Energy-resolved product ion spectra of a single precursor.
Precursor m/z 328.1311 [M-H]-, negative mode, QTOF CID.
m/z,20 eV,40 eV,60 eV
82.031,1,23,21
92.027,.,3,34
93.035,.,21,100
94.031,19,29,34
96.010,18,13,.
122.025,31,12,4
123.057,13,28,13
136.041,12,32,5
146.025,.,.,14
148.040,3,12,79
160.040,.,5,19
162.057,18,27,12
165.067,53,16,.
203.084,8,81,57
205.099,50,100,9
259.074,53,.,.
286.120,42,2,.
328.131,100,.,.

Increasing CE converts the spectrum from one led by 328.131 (C17H18N3O4-) to one led by 93.035 (C6H5O-).
Note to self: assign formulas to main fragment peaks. 286.120 C15H16N3O3-; 205.099 C11H13N2O2-; 203.084 C11H11N2O2-; 165.067 C8H9N2O2-; 162.057 C9H8NO2-; 160.040 C9H6NO2-; 148.040 C8H6NO2-; 146.025 C8H4NO2-. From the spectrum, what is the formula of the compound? C17H19N3O4. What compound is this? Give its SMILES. c1(C(=O)N2CCN(C(=O)Cc3cc(C)on3)CC2)cccc(O)c1.
